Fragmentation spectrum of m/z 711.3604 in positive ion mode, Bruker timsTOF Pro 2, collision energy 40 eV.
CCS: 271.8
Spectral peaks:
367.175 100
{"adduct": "[2M+Na]+", "neutral_mass": "344.1848", "formula": "C18H24N4O3"}
